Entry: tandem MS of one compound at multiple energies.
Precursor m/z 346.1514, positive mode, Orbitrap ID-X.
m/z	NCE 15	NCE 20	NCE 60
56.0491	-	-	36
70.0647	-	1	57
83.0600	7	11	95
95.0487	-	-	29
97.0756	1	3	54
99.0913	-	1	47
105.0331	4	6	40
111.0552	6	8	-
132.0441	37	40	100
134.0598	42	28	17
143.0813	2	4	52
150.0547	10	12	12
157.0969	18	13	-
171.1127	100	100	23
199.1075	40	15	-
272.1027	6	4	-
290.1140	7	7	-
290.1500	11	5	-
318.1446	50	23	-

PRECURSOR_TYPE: [M+H]+
Composition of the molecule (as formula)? C16H19N5O4
Deduced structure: CCOC(=O)N1CCN(C(=O)Cn2nnc3ccccc3c2=O)CC1
